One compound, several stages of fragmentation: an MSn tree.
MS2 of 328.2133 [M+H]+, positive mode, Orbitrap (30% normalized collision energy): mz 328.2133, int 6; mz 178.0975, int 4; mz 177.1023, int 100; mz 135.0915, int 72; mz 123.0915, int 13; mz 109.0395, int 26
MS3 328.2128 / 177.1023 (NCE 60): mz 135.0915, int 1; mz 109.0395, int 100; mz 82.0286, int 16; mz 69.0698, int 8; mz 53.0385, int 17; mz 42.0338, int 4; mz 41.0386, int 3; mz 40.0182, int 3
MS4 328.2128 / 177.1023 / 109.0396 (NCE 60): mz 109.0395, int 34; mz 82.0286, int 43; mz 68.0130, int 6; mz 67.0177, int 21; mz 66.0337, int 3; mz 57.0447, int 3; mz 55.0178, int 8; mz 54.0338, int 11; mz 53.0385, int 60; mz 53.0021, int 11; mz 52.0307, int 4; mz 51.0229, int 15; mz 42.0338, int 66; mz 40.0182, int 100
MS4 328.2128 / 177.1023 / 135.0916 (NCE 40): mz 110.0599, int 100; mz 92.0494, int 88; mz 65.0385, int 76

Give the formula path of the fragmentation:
C18H26N5O+, minus C8H13N3 gives C10H13N2O+, minus C5H8 gives C5H5N2O+
C18H26N5O+, minus C8H13N3 gives C10H13N2O+, minus C2H2O gives C8H11N2+
Formula: C18H25N5O
Smiles: Cc1c(C(=O)NCc2ncccc2N(C)C)cnn1C1CCCC1
Name: 1-cyclopentyl-N-{[3-(dimethylamino)pyridin-2-yl]methyl}-5-methyl-1H-pyrazole-4-carboxamide
